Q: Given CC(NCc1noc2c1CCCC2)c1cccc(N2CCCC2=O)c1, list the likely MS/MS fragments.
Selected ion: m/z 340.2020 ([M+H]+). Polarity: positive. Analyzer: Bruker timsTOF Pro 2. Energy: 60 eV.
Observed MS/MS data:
mz RelativeIntensity assignment
69.0337 25 C4H5O+
103.0542 25 C8H7+
117.0579 28 C8H7N+
118.0655 32 C8H8N+
120.0810 49 C8H10N+
130.0657 41 C9H8N+
131.0732 26 C9H9N+
132.0814 100 C9H10N+
144.0816 40 C10H10N+
145.0877 29 C10H11N+
170.0973 92 C12H12N+
188.1076 68 C12H14NO+
